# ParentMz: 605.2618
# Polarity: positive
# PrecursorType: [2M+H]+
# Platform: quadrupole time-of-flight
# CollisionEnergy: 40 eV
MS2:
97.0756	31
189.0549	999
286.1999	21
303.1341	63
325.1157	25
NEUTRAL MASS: 302.1267
FORMULA: C16H18N2O4
FRAGMENTS: 303.1341 C16H19N2O4+; 189.0549 C11H9O3+; 97.0756 C5H9N2+
SMILES: COc1ccc2oc(C)c(C(=O)N3CCNC(=O)CC3)c2c1
